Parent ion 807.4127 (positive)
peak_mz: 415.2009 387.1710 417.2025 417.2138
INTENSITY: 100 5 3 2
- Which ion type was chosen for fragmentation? [2M+Na]+
- Neutral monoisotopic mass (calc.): 392.2111
- What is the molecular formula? C21H29FN2O4
- Major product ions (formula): 415.2009 C21H29FN2NaO4+
- Write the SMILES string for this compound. CC(C)C(O)C(=O)NCC1(O)CCN(C(=O)C2(c3ccc(F)cc3)CCC2)C1
- MS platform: Bruker timsTOF Pro 2
- Energy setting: 60 eV
- CCS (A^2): 276.8
